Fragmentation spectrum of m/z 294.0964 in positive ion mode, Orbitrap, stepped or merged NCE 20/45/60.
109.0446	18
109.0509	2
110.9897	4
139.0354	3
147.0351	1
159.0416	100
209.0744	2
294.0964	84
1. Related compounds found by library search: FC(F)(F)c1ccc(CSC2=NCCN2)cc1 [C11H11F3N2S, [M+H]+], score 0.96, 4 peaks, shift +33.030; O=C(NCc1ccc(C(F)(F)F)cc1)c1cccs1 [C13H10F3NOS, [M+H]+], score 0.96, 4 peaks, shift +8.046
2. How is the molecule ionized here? [M+H]+
3. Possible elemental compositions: C8H16N5O5P (+0.7 ppm), C13H10F3N5 (+1.0 ppm), C10H19F4NS2 (-1.3 ppm), C12H17F2NO3S (-2.0 ppm); 14 CHNOPSFCl formulas within 5 ppm
4. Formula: C13H10F3N5
5. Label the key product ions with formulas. 159.0416 C8H6F3+; 109.0446 C7H6F+
6. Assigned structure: FC(F)(F)c1cccc(CNc2ncnc3[nH]ncc23)c1
